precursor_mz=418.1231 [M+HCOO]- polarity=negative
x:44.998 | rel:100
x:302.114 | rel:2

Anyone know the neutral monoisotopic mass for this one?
373.1249
Provide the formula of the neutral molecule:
C16H18F3N3O4
Structural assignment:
n1oc(CCC(=O)N2CCCC(O)(C(F)(F)F)CC2)nc1-c1ccoc1
Which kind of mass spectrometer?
Orbitrap ID-X
Energy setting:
20% (normalized)
